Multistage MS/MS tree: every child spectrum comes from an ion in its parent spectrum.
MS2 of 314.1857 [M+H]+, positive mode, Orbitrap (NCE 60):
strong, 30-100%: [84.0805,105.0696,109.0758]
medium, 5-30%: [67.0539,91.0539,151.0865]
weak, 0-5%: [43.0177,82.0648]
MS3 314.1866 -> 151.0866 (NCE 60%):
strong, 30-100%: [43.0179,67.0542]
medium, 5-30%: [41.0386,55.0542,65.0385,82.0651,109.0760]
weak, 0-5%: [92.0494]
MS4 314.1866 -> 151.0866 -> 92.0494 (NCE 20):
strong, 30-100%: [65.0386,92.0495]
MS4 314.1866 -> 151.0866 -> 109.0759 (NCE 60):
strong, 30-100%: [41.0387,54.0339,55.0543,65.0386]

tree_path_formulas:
C18H24N3O2+ -(C10H13NO)-> C8H11N2O+ -(C2H5NO)-> C6H6N+
C18H24N3O2+ -(C10H13NO)-> C8H11N2O+ -(C2H2O)-> C6H9N2+
formula	C18H23N3O2
smiles	Cc1nc(C2(NC(=O)CC(C)c3ccccc3)CCCC2)no1
